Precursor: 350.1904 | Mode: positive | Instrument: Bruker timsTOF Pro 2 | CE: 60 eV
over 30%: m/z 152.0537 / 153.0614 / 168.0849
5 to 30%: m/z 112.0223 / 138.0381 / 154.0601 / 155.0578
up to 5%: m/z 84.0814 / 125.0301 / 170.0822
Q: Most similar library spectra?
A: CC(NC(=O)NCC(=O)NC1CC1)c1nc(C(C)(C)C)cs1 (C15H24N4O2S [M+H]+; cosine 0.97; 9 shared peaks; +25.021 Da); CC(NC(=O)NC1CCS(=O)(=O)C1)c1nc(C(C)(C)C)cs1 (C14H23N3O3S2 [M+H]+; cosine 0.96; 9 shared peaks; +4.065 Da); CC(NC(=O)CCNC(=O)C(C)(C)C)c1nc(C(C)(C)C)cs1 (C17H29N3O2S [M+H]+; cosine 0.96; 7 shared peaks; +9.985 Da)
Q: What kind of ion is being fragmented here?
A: [M+H]+
Q: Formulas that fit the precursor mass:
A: C26H23N (+0.2 ppm), C18H27N3O2S (+2.1 ppm), C15H31N3O2S2 (-7.6 ppm), C15H28F5NS (-9.0 ppm), C14H23N9S (+9.8 ppm); 39 CHNOPSFCl formulas within 10 ppm
Q: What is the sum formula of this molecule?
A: C18H27N3O2S
Q: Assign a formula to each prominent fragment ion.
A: 168.0849 C9H14NS+; 153.0614 C8H11NS+; 152.0537 C8H10NS+; 138.0381 C7H8NS+; 112.0223 C5H6NS+
Q: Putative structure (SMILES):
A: C1(CN2CC(C(=O)NC(C)c3nc(C(C)(C)C)cs3)CC2=O)CC1
Q: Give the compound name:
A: N-[1-(4-tert-butyl-1,3-thiazol-2-yl)ethyl]-1-(cyclopropylmethyl)-5-oxopyrrolidine-3-carboxamide
